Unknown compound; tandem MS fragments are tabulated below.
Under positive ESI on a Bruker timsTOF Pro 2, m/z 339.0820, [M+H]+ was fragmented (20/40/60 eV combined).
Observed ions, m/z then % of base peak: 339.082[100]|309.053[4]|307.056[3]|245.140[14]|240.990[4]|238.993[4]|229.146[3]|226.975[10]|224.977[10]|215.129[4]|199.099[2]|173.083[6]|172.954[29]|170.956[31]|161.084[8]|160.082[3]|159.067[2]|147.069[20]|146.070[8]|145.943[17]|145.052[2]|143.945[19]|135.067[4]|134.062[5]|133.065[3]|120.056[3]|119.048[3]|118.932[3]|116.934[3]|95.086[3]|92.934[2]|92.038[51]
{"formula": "C14H19BrN4O", "smiles": "COCC1(C)CCN(c2nnc3ccc(Br)cn23)CC1"}
